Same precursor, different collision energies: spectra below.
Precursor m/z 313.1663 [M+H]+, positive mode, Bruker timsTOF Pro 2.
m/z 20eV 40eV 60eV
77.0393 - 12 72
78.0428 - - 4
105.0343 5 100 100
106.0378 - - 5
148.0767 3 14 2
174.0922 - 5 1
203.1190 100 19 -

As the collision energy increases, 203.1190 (C12H15N2O+) gives way to 105.0343 (C7H5O+) as the dominant ion.
Question: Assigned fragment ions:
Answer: 203.1190 C12H15N2O+; 148.0767 C9H10NO+; 105.0343 C7H5O+; 77.0393 C6H5+
Question: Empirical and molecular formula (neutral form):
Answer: C17H20N4O2
Question: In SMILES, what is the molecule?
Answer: O=C(c1ccccc1)N1CCN(Cc2nc(C3CC3)no2)CC1
